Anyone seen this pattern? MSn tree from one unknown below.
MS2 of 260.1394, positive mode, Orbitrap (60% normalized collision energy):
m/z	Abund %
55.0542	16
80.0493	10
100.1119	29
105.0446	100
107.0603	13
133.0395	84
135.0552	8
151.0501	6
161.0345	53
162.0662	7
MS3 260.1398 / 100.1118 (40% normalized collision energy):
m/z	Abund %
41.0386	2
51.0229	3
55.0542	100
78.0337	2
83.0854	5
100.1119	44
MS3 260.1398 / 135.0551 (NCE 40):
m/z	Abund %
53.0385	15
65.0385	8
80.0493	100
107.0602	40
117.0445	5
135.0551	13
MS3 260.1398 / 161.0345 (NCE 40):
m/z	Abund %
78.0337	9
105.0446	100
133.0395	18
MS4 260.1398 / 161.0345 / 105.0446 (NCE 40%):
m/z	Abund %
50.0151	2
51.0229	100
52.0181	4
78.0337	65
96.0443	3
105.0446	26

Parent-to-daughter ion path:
C14H18N3O2+, minus C8H4N2O2 gives C6H14N+
C14H18N3O2+, minus C7H11NO gives C7H7N2O+
C14H18N3O2+, minus C6H13N gives C8H5N2O2+, minus C2O2 gives C6H5N2+
ADDUCT: [M+H]+
FORMULA: C14H17N3O2
SMILES: O=C1Cc2c(C(=O)N3CCCCCC3)ccnc2N1
NAME: 4-(azepane-1-carbonyl)-1H,2H,3H-pyrrolo[2,3-b]pyridin-2-one
